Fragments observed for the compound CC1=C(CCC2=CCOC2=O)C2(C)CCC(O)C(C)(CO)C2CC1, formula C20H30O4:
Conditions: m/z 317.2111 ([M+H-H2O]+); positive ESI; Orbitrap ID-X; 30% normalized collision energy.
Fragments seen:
# M/Z|Abundance|ion
107.0850|242|C8H11+
109.1009|209|C8H13+
111.0801|999|C7H11O+
119.0854|202|C9H11+
121.1006|305|C9H13+
133.1011|287|C10H13+
217.1224|295|C14H17O2+
287.2010|255|C19H27O2+
